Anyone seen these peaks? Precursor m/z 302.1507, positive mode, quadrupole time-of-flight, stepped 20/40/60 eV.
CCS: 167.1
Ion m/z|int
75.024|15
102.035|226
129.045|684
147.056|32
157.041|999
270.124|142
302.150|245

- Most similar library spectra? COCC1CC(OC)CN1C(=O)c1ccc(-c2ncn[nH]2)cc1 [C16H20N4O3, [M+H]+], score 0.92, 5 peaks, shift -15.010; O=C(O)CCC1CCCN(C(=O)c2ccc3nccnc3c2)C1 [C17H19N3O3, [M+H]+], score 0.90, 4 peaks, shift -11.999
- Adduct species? [M+H]+
- What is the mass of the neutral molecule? 301.1426
- Which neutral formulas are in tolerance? C10H25Cl2N5O (-0.6 ppm), C16H19N3O3 (+2.6 ppm), C13H26ClF2NS (-2.8 ppm), C10H24ClN3O5 (+9.9 ppm); 30 CHNOPSFCl formulas within 10 ppm
- Which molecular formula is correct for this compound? C16H19N3O3
- Top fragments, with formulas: 270.124 C15H16N3O2+, 157.041 C9H5N2O+, 129.045 C8H5N2+
- What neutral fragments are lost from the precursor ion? CH4O (methanol) to 270.124
- What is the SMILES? COCC1CC(OC)CN1C(=O)c1cccc2nccnc12
